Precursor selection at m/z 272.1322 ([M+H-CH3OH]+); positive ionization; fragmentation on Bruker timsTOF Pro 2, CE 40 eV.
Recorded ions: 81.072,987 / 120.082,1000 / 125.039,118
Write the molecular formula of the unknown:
C14H25NO4S
Connectivity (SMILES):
COC1CCC2OCCN(S(=O)(=O)CC3CCC3)C2C1
